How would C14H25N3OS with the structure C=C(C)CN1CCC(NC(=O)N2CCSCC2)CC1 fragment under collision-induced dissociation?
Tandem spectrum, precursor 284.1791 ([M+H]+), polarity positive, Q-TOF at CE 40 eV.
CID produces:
70.029	59	C3H4NO+
82.066	173	C5H8N+
84.081	177	C5H10N+
87.027	123	C4H7S+
104.053	111	C4H10NS+
110.097	84	C7H12N+
125.071	542	C6H9N2O+
130.033	542	C5H8NOS+
136.113	133	C9H14N+
138.128	866	C9H16N+
181.134	999	C10H17N2O+
Collision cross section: 169.1
